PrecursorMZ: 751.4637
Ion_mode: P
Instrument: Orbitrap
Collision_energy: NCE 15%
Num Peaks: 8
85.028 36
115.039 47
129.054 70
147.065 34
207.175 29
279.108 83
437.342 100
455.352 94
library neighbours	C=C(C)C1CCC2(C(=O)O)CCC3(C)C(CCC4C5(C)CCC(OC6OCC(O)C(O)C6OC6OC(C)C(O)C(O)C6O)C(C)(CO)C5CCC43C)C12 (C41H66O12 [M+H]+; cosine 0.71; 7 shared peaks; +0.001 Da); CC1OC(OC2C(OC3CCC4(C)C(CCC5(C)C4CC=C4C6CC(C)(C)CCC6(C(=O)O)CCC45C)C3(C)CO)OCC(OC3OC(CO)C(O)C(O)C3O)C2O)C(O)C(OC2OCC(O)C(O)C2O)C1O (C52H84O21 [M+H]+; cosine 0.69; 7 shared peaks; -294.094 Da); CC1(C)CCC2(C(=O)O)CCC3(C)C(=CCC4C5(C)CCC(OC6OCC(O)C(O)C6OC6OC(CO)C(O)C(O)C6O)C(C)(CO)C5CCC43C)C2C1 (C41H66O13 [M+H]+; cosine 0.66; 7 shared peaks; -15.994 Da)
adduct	[M+H]+
formula	C41H66O12
class	Triterpenoids
np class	Terpenoids; Triterpenoids
groups	carboxylic acid; alcohol; glycoside
name	alpha-Hederin
smiles	CC1OC(OC2C(OC3CCC4(C)C(CCC5(C)C4CC=C4C6CC(C)(C)CCC6(C(=O)O)CCC45C)C3(C)CO)OCC(O)C2O)C(O)C(O)C1O
reported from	Hedera helix, Kalopanax septemlobus, Hedera taurica and 24 more
